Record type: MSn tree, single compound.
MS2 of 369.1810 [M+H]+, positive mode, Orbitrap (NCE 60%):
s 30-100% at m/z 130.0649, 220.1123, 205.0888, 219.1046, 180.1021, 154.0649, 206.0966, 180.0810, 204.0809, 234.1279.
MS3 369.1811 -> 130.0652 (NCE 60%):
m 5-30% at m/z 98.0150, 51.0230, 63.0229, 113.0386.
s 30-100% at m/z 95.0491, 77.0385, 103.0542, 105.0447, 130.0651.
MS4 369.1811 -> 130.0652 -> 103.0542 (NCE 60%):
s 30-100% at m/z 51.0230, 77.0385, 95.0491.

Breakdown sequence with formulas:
C21H25N2O4+ -(C12H17NO4)-> C9H8N+ -(CHN)-> C8H7+
1. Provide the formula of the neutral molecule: C21H24N2O4
2. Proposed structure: CC=C1C[N+](C)([O-])C2Cc3c([nH]c4ccccc34)C(=O)CC1C2C(=O)OC
